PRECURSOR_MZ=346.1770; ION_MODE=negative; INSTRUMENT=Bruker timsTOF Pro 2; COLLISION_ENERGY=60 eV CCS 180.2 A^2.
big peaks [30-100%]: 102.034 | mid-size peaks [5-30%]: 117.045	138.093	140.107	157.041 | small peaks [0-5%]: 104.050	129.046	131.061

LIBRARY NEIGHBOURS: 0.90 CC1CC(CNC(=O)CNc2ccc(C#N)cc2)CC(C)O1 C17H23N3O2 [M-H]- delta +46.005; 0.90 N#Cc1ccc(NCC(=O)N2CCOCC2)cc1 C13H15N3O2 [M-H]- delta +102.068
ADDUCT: [M+HCOO]-
FORMULA: C17H23N3O2
GROUPS: amide; alcohol; aniline nitrogen; nitrile; benzene ring; piperidine
SMILES: CCC(O)C1CCCCN1C(=O)CNc1ccc(C#N)cc1
NAME: 4-({2-[2-(1-hydroxypropyl)piperidin-1-yl]-2-oxoethyl}amino)benzonitrile
